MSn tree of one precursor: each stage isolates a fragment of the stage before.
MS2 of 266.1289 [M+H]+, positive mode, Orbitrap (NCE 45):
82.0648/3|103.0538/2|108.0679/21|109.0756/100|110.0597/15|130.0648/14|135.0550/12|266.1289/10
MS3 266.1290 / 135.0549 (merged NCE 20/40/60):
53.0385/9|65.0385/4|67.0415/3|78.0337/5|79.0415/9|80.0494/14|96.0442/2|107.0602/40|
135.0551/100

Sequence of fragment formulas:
C16H16N3O+, minus C9H9N gives C7H7N2O+
What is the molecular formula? C16H15N3O. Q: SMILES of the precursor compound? Cc1ccncc1NC(=O)C(C)c1cccc(C#N)c1.
